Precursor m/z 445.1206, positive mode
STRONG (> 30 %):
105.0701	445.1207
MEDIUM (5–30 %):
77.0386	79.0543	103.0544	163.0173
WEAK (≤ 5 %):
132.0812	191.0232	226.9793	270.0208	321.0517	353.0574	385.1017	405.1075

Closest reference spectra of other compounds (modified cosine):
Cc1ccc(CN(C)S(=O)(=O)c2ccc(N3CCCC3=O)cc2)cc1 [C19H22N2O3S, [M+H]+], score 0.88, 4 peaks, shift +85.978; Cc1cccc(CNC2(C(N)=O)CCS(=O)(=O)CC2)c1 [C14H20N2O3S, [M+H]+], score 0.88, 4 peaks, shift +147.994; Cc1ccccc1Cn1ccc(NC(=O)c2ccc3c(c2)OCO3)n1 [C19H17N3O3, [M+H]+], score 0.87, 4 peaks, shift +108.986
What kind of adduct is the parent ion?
[M+H]+
Possible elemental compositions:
C18H14F6N6O (0.0 ppm), C20H20F4N2O3S (+0.6 ppm), C31H15F3 (+1.7 ppm), C12H24N6O8S2 (+8.2 ppm); 322 CHNOPSFCl formulas within 10 ppm
Give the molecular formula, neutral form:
C20H20F4N2O3S
Assign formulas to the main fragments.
105.0701 C8H9+, 79.0543 C6H7+, 77.0386 C6H5+
Fragment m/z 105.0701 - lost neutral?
C12H12F4N2O3S
What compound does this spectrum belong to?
4-fluoro-N-{[5-oxo-1-(2-phenylethyl)pyrrolidin-3-yl]methyl}-3-(trifluoromethyl)benzene-1-sulfonamide
Structure, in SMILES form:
O=C1CC(CNS(=O)(=O)c2ccc(F)c(C(F)(F)F)c2)CN1CCc1ccccc1
Which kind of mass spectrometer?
Bruker timsTOF Pro 2
CE:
stepped 20/40/60 eV
CCS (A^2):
195.1
